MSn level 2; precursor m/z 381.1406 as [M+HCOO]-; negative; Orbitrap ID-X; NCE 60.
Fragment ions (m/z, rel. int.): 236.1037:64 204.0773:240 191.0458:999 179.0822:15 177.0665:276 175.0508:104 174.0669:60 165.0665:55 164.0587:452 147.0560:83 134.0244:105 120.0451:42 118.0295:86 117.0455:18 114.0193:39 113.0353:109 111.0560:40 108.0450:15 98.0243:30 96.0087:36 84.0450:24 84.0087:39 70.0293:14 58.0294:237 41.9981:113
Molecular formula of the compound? C15H20N4O5. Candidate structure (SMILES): CNC(=O)c1ccc(OC)c(NC(=O)CNC(=O)CNC(C)=O)c1.
